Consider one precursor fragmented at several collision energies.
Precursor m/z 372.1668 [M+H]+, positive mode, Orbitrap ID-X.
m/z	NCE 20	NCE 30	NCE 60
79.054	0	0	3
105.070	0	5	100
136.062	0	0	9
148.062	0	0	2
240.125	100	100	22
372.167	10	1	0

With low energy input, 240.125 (C13H14N5+) is the prominent product ion; with high energy input, 105.070 (C8H9+) is.
FRAGMENTS	240.125 C13H14N5+; 105.070 C8H9+
FORMULA	C18H21N5O4
SMILES	OCC1OC(n2cnc3c(NCCc4ccccc4)ncnc32)C(O)C1O
